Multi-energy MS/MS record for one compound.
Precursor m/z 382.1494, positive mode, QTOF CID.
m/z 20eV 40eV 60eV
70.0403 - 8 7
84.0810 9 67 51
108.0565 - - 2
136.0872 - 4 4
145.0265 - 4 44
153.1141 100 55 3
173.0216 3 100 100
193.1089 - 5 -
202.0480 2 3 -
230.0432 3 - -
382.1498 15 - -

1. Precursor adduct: [M+H]+
2. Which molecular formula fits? C17H18F3N5O2
3. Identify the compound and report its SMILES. C(F)(F)(F)c1ccc(C(=O)NCC(=O)N2CCCCC2c2nc[nH]n2)cc1
